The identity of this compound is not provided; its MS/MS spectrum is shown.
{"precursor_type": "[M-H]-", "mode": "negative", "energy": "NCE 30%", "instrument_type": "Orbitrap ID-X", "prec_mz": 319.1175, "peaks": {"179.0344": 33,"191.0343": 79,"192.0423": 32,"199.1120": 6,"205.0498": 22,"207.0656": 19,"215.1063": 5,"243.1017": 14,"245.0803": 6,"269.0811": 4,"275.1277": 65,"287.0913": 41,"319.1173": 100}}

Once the [M-H]- adduct is accounted for, M = 319.1175 + 1.0073 = 320.1248 Da.
Mass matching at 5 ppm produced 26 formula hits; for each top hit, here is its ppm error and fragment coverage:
C15H22F2O3S -3.1 ppm, 93%
C17H20O6 -3.8 ppm, 97%
C8H22FN4O6P -4.1 ppm, 97%
Parsimony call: C17H20O6 (-3.8 ppm, RDBE 8) beats C8H22FN4O6P, which covers the fragments equally but needs more heteroatom kinds.
Proposed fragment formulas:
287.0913 C16H15O5-, loss of methanol (CH4O)
275.1277 C16H19O4-, loss of carbon dioxide (CO2)
243.1017 C15H15O3-, loss of C2H4O3
207.0656 C11H11O4-, loss of C6H8O2
205.0498 C11H9O4-, loss of C6H10O2
199.1120 C14H15O-, loss of C3H4O5
192.0423 C10H8O4-, loss of C7H11O2
191.0343 C10H7O4-, loss of C7H12O2
179.0344 C9H7O4-, loss of C8H12O2
Biosynthesis-based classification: Polyketides > Cyclic polyketides > Phthalide derivatives
Most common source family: Trichocomaceae
Output: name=mycophenolic acid; formula=C17H20O6; smiles=COc1c(C)c2c(c(O)c1CC=C(C)CCC(=O)O)C(=O)OC2
